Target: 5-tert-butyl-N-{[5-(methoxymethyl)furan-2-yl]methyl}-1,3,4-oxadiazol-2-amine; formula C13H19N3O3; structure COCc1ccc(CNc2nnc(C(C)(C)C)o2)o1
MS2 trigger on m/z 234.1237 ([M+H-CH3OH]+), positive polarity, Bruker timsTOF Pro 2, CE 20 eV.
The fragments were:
234.1246 | 100 = C12H16N3O2+ / 192.1142 | 8 = C10H14N3O+ / 178.0621 | 16 = C8H8N3O2+ / 151.0507 | 9 / 136.0400 | 14 / 135.0562 | 28 = C7H7N2O+ / 134.0719 | 3 = C7H8N3+ / 125.0716 | 41 = C6H9N2O+ / 110.0603 | 3 = C6H8NO+ / 108.0449 | 86 = C6H6NO+ / 99.0919 | 2 = C5H11N2+ / 82.0658 | 2 = C5H8N+ / 81.0339 | 6 = C5H5O+ / 80.0497 | 9 = C5H6N+ / 69.0699 | 3 = C5H9+
Ion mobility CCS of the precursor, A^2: 154.6
